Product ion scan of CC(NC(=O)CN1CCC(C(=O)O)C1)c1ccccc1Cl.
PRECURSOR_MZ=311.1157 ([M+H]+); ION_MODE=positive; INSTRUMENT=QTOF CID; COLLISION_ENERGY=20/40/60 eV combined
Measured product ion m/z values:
[77.0390,5] C6H5+, [103.0547,10] C8H7+, [110.0605,5] C6H8NO+, [128.0712,100] C6H10NO2+, [139.0319,16] C8H8Cl+, [173.0931,7] C7H13N2O3+, [311.1163,20] C15H20ClN2O3+.
